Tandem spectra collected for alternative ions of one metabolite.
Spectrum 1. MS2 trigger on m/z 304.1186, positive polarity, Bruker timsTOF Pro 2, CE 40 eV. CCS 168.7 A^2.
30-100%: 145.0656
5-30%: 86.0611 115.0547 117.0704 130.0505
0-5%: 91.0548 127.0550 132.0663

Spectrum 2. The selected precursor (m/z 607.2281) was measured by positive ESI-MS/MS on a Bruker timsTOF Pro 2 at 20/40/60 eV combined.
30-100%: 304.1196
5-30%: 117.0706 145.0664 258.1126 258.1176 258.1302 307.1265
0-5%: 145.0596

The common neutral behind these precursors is 303.1113 from 304.1186 as [M+H]+, 303.1104 from 607.2281 as [2M+H]+.
FORMULA: C16H17NO5
FRAGMENTS: from the [M+H]+ precursor, 145.0656 C10H9O+; 130.0505 C5H8NO3+; 117.0704 C9H9+; 115.0547 C9H7+; 86.0611 C4H8NO+
SMILES: c1cccc2oc(C(C)C(=O)N3CCOC(C(=O)O)C3)cc12
NAME: 4-[2-(1-benzofuran-2-yl)propanoyl]morpholine-2-carboxylic acid
